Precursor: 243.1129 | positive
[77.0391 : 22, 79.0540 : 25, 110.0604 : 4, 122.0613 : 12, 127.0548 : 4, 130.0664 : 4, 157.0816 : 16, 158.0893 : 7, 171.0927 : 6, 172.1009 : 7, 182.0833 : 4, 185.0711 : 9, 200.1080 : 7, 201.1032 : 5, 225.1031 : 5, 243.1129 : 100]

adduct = [M+H-NH3]+
neutral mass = 259.1321
formula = C14H17N3O2
fragments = 225.1031 C14H13N2O+; 201.1032 C12H13N2O+; 185.0711 C11H9N2O+; 182.0833 C12H10N2+; 172.1009 C11H12N2+; 171.0927 C11H11N2+; 79.0540 C6H7+; 77.0391 C6H5+
smiles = Cc1cc(-c2noc(C3CC(N)C4CC34)n2)c(C)o1
instrument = Bruker timsTOF Pro 2
collision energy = 20/40/60 eV combined
ccs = 150.6
